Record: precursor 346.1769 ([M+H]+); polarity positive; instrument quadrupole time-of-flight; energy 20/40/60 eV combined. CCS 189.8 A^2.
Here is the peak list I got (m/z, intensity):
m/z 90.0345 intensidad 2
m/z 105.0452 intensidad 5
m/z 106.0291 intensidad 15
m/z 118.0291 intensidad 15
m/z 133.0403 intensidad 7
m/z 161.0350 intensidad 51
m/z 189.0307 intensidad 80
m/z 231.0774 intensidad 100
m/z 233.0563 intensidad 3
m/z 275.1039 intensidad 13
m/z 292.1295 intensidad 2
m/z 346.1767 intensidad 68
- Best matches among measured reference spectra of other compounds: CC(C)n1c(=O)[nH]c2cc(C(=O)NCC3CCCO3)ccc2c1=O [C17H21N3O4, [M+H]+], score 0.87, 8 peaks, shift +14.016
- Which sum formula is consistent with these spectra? C18H23N3O4
- Product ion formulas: 275.1039 C14H15N2O4+, 231.0774 C12H11N2O3+, 189.0307 C9H5N2O3+, 161.0350 C8H5N2O2+, 106.0291 C6H4NO+
- Ring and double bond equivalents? 9
- Structure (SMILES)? CCC1CN(C(=O)c2ccc3c(=O)n(C(C)C)c(=O)[nH]c3c2)CCO1
